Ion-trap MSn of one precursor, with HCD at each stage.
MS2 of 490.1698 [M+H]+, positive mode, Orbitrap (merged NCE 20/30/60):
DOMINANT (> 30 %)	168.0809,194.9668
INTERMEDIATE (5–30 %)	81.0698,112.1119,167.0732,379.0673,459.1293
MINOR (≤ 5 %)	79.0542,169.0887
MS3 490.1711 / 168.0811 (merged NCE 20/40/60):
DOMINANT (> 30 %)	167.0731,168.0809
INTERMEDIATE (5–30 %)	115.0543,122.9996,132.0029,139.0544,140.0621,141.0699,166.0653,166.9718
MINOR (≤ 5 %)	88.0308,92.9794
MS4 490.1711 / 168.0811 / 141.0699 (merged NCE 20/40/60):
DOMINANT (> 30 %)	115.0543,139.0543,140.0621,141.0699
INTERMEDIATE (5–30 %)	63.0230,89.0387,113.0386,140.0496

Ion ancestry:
C28H29ClN3OS+, minus C16H19ClN2OS gives C12H10N+, minus CHN gives C11H9+
1. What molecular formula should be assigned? C28H28ClN3OS
2. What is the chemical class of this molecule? Organoheterocyclic compounds > Pyridines and derivatives > Phenylpyridines
3. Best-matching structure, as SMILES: CNC1CCC(N(Cc2cccc(-c3ccncc3)c2)C(=O)c2sc3ccccc3c2Cl)CC1
